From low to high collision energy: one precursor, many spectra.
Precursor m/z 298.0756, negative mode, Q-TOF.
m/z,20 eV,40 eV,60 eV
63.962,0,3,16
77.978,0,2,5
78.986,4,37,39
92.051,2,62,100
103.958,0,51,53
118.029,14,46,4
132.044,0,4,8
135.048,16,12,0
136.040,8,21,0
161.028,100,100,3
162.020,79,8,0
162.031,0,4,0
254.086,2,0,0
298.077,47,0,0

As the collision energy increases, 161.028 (C6H9O3S-) gives way to 92.051 (C6H6N-) as the dominant ion.
- Adduct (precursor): [M-H]-
- Product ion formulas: 162.020 C8H4NO3-; 161.028 C6H9O3S-; 136.040 C7H6NO2-; 135.048 C5H11O2S-; 118.029 C7H4NO-; 103.958 C2O3S-; 92.051 C6H6N-; 78.986 CH3O2S-
- Based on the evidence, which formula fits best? C13H17NO5S
- Enter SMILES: CC(C)(C)S(=O)(=O)CC(=O)Nc1cccc(C(=O)O)c1
